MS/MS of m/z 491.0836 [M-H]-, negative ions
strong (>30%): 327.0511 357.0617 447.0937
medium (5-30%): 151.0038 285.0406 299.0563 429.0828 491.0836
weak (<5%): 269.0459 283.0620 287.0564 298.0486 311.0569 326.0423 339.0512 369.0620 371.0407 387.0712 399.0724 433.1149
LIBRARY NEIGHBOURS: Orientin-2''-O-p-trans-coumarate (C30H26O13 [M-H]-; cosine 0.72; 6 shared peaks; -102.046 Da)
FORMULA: C22H20O13
PRECURSOR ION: C22H19O13-
GROUPS: carboxylic acid; ketone; phenol; alcohol; benzene ring
SMILES: Cc1c(C(=O)O)c(O)cc2c1C(=O)c1c(O)c(C3OC(CO)C(O)C(O)C3O)c(O)c(O)c1C2=O
NAME: Carminic acid
INSTRUMENT: Orbitrap ID-X
COLLISION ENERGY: NCE 30
